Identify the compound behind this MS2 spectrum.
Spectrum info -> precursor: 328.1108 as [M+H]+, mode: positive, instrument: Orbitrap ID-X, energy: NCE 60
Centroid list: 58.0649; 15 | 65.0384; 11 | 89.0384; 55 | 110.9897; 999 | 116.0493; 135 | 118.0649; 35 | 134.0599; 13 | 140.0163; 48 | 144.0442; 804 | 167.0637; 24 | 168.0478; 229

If [M+H]+ is correct, the neutral compound is 328.1108 - 1.0073 = 327.1035 Da.
There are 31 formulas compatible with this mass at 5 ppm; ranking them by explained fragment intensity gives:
C17H17N3O2S -1.9 ppm, 100%
C10H14FN9OS +2.8 ppm, 100%
C8H19FN7O2PS -2.2 ppm, 94%
C12H17F4N3OS +2.1 ppm, 60%
Tied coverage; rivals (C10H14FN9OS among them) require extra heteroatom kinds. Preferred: C17H17N3O2S, -1.9 ppm, RDBE 11.
Annotated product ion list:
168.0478 C8H10NOS+, loss of C9H8N2O
144.0442 C9H6NO+, loss of C8H12N2OS
140.0163 C6H6NOS+, loss of C11H12N2O
118.0649 C8H8N+, loss of C9H10N2O2S
116.0493 C8H6N+, loss of C9H12N2O2S
110.9897 C5H3OS+, loss of C12H15N3O
Which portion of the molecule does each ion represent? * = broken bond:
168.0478 *CCCNC(=O)c1cccs1
144.0442 *C(=O)c1cc2ccccc2[nH]1
140.0163 *CNC(=O)c1cccs1
118.0649 *c1cc2ccccc2[nH]1
Best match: O=C(NCCCNC(=O)c1cccs1)c1cc2ccccc2[nH]1 [C17H17N3O2S]
